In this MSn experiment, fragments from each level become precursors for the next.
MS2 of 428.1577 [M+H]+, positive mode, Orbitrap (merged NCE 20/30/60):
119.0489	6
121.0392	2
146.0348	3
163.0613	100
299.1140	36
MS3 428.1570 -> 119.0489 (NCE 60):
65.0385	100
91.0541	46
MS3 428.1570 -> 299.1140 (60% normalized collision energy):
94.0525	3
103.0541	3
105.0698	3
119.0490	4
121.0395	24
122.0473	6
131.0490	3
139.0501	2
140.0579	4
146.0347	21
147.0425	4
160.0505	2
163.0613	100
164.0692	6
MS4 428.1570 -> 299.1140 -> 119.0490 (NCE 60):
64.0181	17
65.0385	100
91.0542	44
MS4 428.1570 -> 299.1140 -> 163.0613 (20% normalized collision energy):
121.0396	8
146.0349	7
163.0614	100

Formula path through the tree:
C20H22N5O6+ -(C12H15N5O5)-> C8H7O+
Chemical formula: C20H21N5O6
2D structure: C1(N)=NC(=O)C2C(CCc3ccc(C(=O)NC(CCC(=O)O)C(=O)O)cc3)=CN=C2N1
Which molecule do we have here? Pemetrexed (disodium hemipenta
